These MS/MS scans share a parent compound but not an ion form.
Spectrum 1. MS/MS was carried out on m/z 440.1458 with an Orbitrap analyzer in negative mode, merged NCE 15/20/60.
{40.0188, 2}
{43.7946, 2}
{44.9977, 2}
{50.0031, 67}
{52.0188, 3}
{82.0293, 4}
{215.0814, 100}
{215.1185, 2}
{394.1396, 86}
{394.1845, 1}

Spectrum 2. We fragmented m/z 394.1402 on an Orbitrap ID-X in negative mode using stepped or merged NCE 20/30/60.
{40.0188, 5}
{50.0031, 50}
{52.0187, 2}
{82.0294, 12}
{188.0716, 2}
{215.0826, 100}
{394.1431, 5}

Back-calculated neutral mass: 395.1476 from 440.1458 as [M+HCOO]-; 395.1475 from 394.1402 as [M-H]-.
formula	C21H21N3O5
fragments	from the [M-H]- precursor, 215.0826 C12H11N2O2-
smiles	COc1cc(NC(=O)c2nn(-c3ccc(C)cc3)c(=O)cc2OC)cc(OC)c1
